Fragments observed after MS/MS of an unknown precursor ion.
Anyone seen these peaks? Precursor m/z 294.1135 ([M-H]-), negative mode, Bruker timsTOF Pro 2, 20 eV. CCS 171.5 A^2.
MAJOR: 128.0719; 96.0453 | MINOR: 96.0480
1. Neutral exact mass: 295.1220
2. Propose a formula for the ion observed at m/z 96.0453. C5H6NO-
3. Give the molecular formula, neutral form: C15H18FNO4
4. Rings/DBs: 7
5. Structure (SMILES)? COC1CC(C(=O)NCC(C(=O)O)c2ccc(F)cc2)C1
